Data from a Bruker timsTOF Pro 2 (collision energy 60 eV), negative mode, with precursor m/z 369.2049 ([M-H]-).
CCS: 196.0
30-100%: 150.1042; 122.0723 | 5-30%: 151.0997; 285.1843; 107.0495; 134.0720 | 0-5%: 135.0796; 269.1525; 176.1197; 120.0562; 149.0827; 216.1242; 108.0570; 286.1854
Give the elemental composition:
C19H26N6O2
Peak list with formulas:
285.1843 C15H21N6-; 151.0997 C7H11N4-; 150.1042 C8H12N3-; 134.0720 C7H8N3-; 122.0723 C6H8N3-
Structural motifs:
carboxylic acid; piperidine; pyrimidine
Deduced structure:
n1ncn(C2CC2)c1C1CCN(c2cc(C(C)(C)C)nc(C(=O)O)n2)CC1
